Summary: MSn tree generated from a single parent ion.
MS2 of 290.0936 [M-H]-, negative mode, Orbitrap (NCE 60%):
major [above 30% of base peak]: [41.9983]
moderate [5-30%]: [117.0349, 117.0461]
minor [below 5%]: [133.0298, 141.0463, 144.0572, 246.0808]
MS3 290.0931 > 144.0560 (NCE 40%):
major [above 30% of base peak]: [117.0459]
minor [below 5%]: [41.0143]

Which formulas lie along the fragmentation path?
C17H12N3O2- -(C9H6O2)-> C8H6N3-
Q: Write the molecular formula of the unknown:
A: C17H13N3O2
Q: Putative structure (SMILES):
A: O=C(NCc1nc2ccccc2[nH]1)c1coc2ccccc12
